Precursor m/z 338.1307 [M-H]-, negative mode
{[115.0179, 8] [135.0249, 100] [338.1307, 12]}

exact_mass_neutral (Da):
339.1383
Formulas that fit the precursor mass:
C19H18FN3O2 (-1.0 ppm), C18H23ClFNO2 (-6.4 ppm), C15H24ClF2NO3 (-9.7 ppm); 50 CHNOPSFCl formulas within 10 ppm
Which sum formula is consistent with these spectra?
C19H18FN3O2
Determine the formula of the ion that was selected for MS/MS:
C19H17FN3O2-
2D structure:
O=C(NC1CCN(c2ccccn2)CC1)c1cc2cc(F)ccc2o1
MS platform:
Bruker timsTOF Pro 2
Energy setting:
20/40/60 eV combined
CCS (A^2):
188.7
